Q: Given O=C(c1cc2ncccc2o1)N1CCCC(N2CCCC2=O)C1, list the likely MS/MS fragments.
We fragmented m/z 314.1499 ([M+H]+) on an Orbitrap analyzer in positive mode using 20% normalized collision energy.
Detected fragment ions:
98.0601 76
146.0240 61
151.1232 117
152.1073 45
175.0506 49
195.1131 267
229.0978 187
314.1507 999
